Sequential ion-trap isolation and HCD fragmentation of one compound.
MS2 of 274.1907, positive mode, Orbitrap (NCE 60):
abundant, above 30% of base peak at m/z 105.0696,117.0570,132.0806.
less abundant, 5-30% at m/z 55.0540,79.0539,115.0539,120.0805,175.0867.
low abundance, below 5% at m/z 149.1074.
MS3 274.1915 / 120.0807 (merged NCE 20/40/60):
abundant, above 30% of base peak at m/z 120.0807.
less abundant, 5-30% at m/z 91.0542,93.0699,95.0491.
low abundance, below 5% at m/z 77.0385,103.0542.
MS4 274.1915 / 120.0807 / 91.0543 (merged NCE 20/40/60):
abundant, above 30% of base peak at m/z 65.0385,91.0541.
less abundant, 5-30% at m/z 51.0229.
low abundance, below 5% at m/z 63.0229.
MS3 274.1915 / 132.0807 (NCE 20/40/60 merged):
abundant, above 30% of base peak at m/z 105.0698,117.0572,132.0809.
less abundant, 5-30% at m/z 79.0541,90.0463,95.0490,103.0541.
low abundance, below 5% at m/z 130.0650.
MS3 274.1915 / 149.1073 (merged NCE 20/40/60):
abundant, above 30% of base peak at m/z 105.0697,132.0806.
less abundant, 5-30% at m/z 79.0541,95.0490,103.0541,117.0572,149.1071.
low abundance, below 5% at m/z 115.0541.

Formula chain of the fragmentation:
C16H24N3O+, minus C8H14N2O gives C8H10N+, minus CH3N gives C7H7+
C16H24N3O+, minus C7H14N2O gives C9H10N+
C16H24N3O+, minus C7H11NO gives C9H13N2+
Question: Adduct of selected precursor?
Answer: [M+H]+
Question: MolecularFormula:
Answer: C16H23N3O
Question: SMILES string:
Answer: O=C(NCc1ccc2c(c1)CNC2)NC1CCCCC1
